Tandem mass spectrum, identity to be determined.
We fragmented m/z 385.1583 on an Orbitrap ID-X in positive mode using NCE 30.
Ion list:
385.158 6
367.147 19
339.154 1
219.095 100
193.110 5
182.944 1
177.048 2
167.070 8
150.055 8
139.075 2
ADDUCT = [M+H]+
FORMULA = C21H24N2O3S
SMILES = CC(C)c1ccc(-c2csc(NC(=O)C3C4CCC(C4)C3C(=O)O)n2)cc1
NAME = 3-({[4-(4-isopropylphenyl)-1,3-thiazol-2-yl]amino}carbonyl)bicyclo[2.2.1]heptane-2-carboxylic acid
